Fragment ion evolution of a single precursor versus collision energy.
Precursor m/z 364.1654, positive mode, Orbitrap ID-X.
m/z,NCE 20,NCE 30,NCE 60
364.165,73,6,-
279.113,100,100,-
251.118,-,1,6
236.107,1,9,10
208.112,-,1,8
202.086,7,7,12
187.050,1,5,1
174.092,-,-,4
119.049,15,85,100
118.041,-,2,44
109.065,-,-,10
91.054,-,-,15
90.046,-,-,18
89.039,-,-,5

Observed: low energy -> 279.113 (C17H15N2O2+) base peak; high energy -> 119.049 (C8H7O+) base peak.
adduct	[M+H]+
fragments	279.113 C17H15N2O2+; 236.107 C16H14NO+; 202.086 C12H12NO2+; 119.049 C8H7O+; 118.041 C8H6O+; 91.054 C7H7+; 90.046 C7H6+
formula	C21H21N3O3
smiles	O=C(Nc1ccc2c(c1)C(=O)NCC2)c1ccc(CN2CCCC2=O)cc1
